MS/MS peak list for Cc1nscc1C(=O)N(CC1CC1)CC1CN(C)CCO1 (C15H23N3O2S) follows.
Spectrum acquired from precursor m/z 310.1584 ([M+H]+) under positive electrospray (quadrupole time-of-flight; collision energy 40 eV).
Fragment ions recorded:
{"mzs": [84.974,86.096,96.081,112.076,114.092,126.001,256.111],
 "intensities": [6,5,4,11,32,100,4]}
